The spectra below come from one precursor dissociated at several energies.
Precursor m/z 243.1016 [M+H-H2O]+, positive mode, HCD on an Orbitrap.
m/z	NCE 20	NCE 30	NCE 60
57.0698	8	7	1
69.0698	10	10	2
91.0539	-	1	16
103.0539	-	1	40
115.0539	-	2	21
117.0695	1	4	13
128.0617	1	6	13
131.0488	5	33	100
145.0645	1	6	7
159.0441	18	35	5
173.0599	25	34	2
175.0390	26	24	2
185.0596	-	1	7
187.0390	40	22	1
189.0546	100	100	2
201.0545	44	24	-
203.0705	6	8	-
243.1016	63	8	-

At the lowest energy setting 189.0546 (C11H9O3+) is the base peak; at the highest, 131.0488 (C9H7O+) is.
{"fragments": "201.0545 C12H9O3+; 189.0546 C11H9O3+; 187.0390 C11H7O3+; 175.0390 C10H7O3+; 173.0599 C11H9O2+; 159.0441 C10H7O2+; 131.0488 C9H7O+; 117.0695 C9H9+", "formula": "C15H16O4", "class": "Phenylpropanoids and polyketides > Coumarins and derivatives", "np_class": "Shikimates and Phenylpropanoids > Coumarins", "smiles": "COc1ccc2ccc(=O)oc2c1CC=C(C)CO", "name": "Micromarin F"}
